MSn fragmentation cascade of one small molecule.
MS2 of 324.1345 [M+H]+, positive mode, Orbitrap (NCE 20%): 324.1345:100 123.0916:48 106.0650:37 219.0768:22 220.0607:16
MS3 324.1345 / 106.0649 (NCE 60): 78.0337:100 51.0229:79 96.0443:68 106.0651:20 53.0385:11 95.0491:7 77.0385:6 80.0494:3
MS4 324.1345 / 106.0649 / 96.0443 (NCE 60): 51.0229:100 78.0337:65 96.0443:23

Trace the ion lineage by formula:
C18H18N3O3+, minus C11H10N2O3 gives C7H8N+
1. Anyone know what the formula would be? C18H17N3O3
2. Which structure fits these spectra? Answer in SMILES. COc1ccc2c(=O)c(C(=O)NCCc3ccccn3)c[nH]c2c1
